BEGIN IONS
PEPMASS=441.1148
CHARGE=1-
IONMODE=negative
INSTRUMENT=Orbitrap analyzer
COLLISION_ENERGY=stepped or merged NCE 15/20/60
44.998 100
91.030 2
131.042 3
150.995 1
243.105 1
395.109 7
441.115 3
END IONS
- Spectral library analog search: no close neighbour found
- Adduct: [M+HCOO]-
- Based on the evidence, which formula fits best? C18H19ClF2N4O2
- Which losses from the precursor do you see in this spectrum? CH2O2 (formic acid from the adduct) to 395.109
- SMILES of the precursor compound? Cn1cc(C(=O)N2CCN(C(=O)Cc3ccc(Cl)cc3)CC2)c(C(F)F)n1
